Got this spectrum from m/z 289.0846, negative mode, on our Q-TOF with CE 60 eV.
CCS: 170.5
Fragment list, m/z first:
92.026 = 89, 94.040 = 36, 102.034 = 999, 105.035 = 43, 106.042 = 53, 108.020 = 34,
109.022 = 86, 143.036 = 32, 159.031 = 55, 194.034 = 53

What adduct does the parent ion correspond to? [M-H]-
Neutral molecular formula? C15H10N6O
In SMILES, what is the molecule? N#Cc1ccc(C(=O)Nc2cnn(-c3ncccn3)c2)cc1
